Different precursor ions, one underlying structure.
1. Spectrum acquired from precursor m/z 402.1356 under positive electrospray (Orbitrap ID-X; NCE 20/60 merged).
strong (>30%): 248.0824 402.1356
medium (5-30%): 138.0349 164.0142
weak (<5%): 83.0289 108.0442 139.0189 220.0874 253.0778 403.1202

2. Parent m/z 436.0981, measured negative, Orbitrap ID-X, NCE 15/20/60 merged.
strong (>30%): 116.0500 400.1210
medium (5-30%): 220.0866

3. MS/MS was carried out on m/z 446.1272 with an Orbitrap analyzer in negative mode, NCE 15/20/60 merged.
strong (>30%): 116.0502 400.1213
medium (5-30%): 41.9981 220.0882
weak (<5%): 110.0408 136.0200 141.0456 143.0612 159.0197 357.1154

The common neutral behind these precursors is 401.1283 from 402.1356 as [M+H]+, 401.1287 from 436.0981 as [M+Cl]-, 401.1290 from 446.1272 as [M+HCOO]-.
- Proposed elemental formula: C22H16FN5O2
- Major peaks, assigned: from the [M+H]+ precursor, 164.0142 C8H3FNO2+; 138.0349 C7H5FNO+
- SMILES: NC(=O)c1cc(NC(=O)c2cn(-c3ccccc3)nc2-c2ccncc2)ccc1F
